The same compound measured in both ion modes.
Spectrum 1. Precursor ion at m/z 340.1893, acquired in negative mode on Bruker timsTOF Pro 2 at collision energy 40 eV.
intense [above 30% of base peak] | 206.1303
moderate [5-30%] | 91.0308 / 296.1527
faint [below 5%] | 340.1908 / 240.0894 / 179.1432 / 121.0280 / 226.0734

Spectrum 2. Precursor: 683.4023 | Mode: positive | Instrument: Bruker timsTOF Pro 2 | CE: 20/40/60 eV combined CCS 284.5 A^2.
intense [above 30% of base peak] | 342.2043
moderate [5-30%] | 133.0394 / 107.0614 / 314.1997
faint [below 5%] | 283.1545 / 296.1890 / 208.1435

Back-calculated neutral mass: 341.1966 from 340.1893 as [M-H]-, 341.1975 from 683.4023 as [2M+H]+.
Which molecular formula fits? C17H23N7O. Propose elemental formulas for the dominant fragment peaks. from the [2M+H]+ precursor, 342.2043 C17H24N7O+, 133.0394 C7H5N2O+, 107.0614 C6H7N2+. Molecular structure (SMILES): CC(Cc1cc(NC(=O)c2cnc3c(c2)nnn3C)[nH]n1)C(C)(C)C.
